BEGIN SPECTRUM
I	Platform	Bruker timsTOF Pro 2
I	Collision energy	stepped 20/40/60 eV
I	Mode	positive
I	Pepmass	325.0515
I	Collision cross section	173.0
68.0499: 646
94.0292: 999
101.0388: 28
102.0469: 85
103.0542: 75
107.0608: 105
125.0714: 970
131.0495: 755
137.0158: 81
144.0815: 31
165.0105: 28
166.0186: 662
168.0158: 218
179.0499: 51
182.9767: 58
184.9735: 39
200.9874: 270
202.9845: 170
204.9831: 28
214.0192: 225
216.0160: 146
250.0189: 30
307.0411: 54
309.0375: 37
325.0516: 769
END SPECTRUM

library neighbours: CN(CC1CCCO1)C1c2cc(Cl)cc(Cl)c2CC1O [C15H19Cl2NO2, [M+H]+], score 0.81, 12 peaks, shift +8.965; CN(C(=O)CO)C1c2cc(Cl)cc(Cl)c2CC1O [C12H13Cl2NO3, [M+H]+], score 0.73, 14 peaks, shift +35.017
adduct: [M+H]+
formula: C15H14Cl2N2O2
fragments: 214.0192 C10H10Cl2N+, 200.9874 C9H7Cl2O+, 137.0158 C8H6Cl+, 131.0495 C9H7O+, 125.0714 C6H9N2O+, 107.0608 C6H7N2+, 94.0292 C5H4NO+, 68.0499 C4H6N+
smiles: C1c2c(Cl)cc(Cl)cc2C(N(C)C(=O)c2cc[nH]c2)C1O
